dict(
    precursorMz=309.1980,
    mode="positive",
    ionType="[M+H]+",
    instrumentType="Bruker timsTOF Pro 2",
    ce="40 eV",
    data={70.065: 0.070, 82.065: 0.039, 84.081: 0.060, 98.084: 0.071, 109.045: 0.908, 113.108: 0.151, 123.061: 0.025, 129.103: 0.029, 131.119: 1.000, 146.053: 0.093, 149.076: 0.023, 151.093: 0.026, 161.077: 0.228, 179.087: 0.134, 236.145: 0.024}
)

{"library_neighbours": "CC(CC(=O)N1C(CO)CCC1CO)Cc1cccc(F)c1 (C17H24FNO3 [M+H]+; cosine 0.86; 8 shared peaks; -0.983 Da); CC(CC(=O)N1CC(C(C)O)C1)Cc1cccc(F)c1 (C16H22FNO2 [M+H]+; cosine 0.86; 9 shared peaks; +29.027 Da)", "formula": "C17H25FN2O2", "fragments": "179.087 C11H12FO+; 161.077 C11H10F+; 146.053 C10H7F+; 131.119 C6H15N2O+; 113.108 C6H13N2+; 109.045 C7H6F+; 98.084 C5H10N2+; 70.065 C4H8N+", "diagnostic_ions": "109.045 = fluorobenzyl", "smiles": "CC(CC(=O)N1CCN(C)CC1CO)Cc1cccc(F)c1"}
